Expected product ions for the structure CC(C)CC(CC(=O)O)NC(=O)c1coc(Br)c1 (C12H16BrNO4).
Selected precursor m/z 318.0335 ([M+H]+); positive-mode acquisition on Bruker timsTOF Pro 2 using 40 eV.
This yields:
{pk 86.0971 2 / pk 111.0808 4 / pk 116.9340 5 / pk 144.9281 6 / pk 172.9235 100 / pk 189.9496 2}
Ion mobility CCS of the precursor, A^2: 165.2
